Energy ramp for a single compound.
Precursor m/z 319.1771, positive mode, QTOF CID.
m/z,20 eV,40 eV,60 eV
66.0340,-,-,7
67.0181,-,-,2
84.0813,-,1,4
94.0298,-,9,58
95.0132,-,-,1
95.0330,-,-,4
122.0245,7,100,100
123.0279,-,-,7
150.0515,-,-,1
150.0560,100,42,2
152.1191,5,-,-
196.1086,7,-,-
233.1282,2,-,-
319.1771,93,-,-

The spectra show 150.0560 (C8H8NO2+) as the strongest signal at low energy, with 122.0245 (C6H4NO2+) taking its place at high energy.
ADDUCT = [M+H]+
FRAGMENTS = 150.0560 C8H8NO2+; 122.0245 C6H4NO2+; 94.0298 C5H4NO+
FORMULA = C16H22N4O3
SMILES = C1CN(C2CCCN(C(=O)c3ccc(OCC)nc3)C2)C(=O)N1
